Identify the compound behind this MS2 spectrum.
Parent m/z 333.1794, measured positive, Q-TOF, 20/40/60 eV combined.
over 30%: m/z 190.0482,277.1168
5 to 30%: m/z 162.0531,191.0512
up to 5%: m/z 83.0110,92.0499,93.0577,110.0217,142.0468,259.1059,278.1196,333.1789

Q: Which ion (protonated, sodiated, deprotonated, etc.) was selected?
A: [M+H]+
Q: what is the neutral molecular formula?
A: C16H23F3N2O2
Q: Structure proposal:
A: CC1(C)CC(NCc2ccc(OCC(F)(F)F)nc2)C(C)(C)O1
